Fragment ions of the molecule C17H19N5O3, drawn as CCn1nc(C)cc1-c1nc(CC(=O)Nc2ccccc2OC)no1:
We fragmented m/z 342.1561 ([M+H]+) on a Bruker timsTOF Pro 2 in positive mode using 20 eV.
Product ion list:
Abundant (over 30%): m/z 342.1571 [C17H20N5O3+]
Less abundant (5 to 30%): m/z 109.0403 111.0923 [C6H11N2+] 137.0715 180.0776 232.0723 [C11H10N3O3+] 296.1153 [C15H14N5O2+] 314.1258 [C15H16N5O3+]
Low abundance (up to 5%): m/z 124.0761 [C7H10NO+] 206.0930 [C10H12N3O2+] 219.0882 [C10H11N4O2+] 324.1464 [C17H18N5O2+]
